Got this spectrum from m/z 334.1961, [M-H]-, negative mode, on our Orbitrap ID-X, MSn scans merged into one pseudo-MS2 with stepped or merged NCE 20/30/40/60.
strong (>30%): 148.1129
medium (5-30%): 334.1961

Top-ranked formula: C18H29N3OS. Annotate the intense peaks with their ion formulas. 148.1129 C10H14N-. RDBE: 6. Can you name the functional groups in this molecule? tertiary amine, aniline nitrogen, benzene ring, morpholine. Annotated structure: CCCCc1ccc(NC(=S)NCCCN2CCOCC2)cc1.
